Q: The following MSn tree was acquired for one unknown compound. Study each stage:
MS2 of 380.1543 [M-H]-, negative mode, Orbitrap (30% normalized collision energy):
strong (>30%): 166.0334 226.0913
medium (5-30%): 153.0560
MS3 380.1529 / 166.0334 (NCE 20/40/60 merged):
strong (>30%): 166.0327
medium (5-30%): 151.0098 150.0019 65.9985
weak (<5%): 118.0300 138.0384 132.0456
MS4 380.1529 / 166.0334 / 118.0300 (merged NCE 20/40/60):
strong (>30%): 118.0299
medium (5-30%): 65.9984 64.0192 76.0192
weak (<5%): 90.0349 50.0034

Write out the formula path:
C19H26NO5S-, minus C11H18O4 gives C8H8NOS-, minus CH4S gives C7H4NO-
formula	C19H27NO5S
smiles	c1(CC)c(C)sc(NC(=O)C2CCCCC2C(=O)O)c1C(=O)OC(C)C
